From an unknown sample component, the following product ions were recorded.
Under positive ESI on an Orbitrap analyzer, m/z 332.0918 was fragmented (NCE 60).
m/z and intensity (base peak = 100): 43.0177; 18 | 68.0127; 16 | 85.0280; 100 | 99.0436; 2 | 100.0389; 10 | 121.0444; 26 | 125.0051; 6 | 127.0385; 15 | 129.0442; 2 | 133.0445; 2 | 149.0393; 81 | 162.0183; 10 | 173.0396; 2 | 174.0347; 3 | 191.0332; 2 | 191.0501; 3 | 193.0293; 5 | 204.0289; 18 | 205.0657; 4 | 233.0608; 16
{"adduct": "[M+H]+", "formula": "C17H14FNO5", "smiles": "COC(=O)C1=C(N)Oc2cc(C)oc(=O)c2C1c1ccccc1F"}
